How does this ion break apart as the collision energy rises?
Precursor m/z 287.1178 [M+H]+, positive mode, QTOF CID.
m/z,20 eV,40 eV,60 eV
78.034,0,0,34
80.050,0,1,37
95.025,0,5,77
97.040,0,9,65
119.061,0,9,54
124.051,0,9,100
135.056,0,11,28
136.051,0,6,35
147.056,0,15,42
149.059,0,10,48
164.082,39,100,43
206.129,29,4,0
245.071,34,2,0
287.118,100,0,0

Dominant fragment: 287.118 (C11H19N4O3S+) at low energy, 124.051 (C5H6N3O+) at high energy.
Q: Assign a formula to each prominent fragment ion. 245.071 C8H13N4O3S+, 206.129 C11H16N3O+, 164.082 C8H10N3O+, 147.056 C8H7N2O+, 136.051 C6H6N3O+, 135.056 C7H7N2O+, 124.051 C5H6N3O+, 119.061 C7H7N2+. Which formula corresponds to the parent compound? C11H18N4O3S. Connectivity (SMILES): NS(=O)(=O)C1CCN(c2nccnc2OCCC)C1.
